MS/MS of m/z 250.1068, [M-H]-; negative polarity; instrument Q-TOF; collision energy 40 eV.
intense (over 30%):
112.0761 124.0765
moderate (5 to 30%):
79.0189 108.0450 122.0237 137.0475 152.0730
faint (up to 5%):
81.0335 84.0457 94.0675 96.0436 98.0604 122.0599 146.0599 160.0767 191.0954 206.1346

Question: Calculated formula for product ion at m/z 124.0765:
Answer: C7H10NO-
Question: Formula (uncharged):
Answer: C13H17NO4
Question: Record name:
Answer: 2-methyl-5-{[N-methyl-1-(2-methylcyclopropyl)formamido]methyl}furan-3-carboxylic acid
Question: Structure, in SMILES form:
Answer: Cc1oc(CN(C)C(=O)C2CC2C)cc1C(=O)O
